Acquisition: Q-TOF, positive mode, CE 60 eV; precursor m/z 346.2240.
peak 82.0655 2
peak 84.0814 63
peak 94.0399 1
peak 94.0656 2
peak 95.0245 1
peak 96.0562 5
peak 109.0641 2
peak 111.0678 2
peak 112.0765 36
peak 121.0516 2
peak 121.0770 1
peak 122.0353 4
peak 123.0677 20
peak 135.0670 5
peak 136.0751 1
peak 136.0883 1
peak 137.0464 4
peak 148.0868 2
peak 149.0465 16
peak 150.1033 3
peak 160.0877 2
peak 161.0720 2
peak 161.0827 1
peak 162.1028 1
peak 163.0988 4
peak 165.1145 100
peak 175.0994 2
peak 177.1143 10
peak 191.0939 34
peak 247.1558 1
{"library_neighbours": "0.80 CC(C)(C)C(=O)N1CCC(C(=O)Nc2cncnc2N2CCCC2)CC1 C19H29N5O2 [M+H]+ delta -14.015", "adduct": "[M+H]+", "candidate_formulas": "C18H27N5O2 (+0.7 ppm), C15H28FN5O3 (-2.6 ppm), C13H25F2N9 (-9.8 ppm); 18 CHNOPSFCl formulas within 10 ppm", "formula": "C18H27N5O2", "precursor_ion": "C18H28N5O2+", "fragments": "191.0939 C9H11N4O+, 177.1143 C9H13N4+, 165.1145 C8H13N4+, 149.0465 C6H5N4O+, 135.0670 C6H7N4+, 123.0677 C5H7N4+, 112.0765 C6H10NO+, 84.0814 C5H10N+", "rdbe": "8", "groups": "amide; piperidine; pyrrolidine; pyrimidine", "smiles": "CCCC(=O)N1CCCC(C(=O)Nc2cncnc2N2CCCC2)C1"}
